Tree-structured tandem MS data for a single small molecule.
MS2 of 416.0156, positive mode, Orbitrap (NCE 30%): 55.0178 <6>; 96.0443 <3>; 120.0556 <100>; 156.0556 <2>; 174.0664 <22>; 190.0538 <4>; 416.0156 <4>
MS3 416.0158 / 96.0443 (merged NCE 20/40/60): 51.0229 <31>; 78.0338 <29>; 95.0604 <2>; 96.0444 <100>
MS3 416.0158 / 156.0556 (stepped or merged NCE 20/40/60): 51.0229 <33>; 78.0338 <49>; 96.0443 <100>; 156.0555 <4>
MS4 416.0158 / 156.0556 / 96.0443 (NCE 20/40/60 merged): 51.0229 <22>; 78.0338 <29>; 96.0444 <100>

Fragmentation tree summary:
C17H12BrFN5O2+, minus C8H6BrFN2O2 gives C9H6N3+
1. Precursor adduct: [M+H]+
2. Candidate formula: C17H11BrFN5O2
3. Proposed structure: Fc1ccc(Br)cc1-c1noc(CCc2nc(-c3ccccn3)no2)n1
